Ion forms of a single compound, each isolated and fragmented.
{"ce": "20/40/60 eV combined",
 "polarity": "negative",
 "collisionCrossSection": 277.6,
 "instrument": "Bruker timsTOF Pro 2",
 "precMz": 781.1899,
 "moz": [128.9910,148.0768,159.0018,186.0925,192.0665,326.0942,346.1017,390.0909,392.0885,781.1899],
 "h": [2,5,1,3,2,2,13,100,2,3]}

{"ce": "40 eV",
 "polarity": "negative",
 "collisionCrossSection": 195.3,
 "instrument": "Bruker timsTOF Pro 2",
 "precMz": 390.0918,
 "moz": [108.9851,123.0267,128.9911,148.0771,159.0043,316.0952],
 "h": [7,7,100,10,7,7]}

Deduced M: 391.0986 from 781.1899 as [2M-H]-, 391.0991 from 390.0918 as [M-H]-.
Formula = C20H19ClFNO4
Fragments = from the [2M-H]- precursor, 390.0909 C20H18ClFNO4-; 346.1017 C19H18ClFNO2-; 186.0925 C12H12NO-; 148.0768 C9H10NO-
Smiles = O=C(CCc1ccc(C(=O)O)cc1)NC1CCOC1c1ccc(Cl)c(F)c1
